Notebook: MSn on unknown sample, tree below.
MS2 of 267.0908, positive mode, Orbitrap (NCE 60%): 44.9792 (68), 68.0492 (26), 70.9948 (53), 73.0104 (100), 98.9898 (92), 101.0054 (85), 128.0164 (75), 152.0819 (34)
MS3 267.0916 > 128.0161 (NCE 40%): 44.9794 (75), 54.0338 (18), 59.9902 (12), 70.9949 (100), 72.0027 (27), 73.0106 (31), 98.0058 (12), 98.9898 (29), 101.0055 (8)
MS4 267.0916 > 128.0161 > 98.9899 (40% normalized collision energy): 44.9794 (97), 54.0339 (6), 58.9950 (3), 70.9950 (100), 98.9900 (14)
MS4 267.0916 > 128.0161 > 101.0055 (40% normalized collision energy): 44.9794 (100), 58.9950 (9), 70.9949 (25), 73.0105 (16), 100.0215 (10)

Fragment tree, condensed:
C11H15N4O2S+ -(C6H9N3O)-> C5H6NOS+ -(CH3N)-> C4H3OS+
C11H15N4O2S+ -(C6H9N3O)-> C5H6NOS+ -(CHN)-> C4H5OS+
Note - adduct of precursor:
[M+H]+
Formula:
C11H14N4O2S
Output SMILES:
COc1nscc1CN(C)c1nccc(CO)n1
